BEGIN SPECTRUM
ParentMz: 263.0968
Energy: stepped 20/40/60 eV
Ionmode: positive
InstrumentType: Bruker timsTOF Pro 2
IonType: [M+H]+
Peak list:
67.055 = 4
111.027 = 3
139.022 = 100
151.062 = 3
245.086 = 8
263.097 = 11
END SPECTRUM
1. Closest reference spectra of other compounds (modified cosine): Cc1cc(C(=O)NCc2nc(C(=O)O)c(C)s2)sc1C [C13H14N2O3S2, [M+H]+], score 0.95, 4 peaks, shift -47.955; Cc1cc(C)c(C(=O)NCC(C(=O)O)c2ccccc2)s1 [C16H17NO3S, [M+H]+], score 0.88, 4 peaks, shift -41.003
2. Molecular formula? C12H14N4OS
3. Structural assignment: Cc1cc(C(=O)NCc2nccc(N)n2)sc1C
